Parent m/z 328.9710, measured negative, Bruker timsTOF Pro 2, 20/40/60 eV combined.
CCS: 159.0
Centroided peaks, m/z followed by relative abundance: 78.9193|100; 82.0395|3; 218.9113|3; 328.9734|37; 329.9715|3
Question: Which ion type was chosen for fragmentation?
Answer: [M-H]-
Question: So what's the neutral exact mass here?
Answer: 329.9786
Question: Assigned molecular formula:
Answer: C10H11BrN4O2S
Question: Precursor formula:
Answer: C10H10BrN4O2S-
Question: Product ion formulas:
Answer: 218.9113 C6H4BrO2S-; 78.9193 Br-
Question: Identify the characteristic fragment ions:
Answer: 78.9193 = bromide
Question: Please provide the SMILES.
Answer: Cn1ncnc1CNS(=O)(=O)c1ccccc1Br
